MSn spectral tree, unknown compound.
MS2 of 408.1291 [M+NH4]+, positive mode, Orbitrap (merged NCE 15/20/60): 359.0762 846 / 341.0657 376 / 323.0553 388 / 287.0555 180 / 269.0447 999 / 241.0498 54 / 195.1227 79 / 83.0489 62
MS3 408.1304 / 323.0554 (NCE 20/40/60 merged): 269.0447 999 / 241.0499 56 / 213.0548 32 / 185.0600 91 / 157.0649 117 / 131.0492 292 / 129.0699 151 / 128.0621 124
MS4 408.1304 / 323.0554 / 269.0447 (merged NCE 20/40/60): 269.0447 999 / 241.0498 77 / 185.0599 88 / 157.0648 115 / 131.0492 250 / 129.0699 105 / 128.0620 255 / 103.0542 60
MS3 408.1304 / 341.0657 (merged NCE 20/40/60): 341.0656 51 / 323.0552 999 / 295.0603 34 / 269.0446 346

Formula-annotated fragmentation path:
C19H22NO9+, minus CH11NO3 gives C18H11O6+, minus C3H2O gives C15H9O5+
C19H22NO9+, minus CH9NO2 gives C18H13O7+
- Based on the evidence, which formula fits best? C19H18O9
- What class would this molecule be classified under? Phenylpropanoids and polyketides > Depsides and depsidones
- 2D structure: COCc1c(O)c(C(=O)O)c(C)c2c1OC(=O)c1c(C)cc(O)c(CO)c1O2
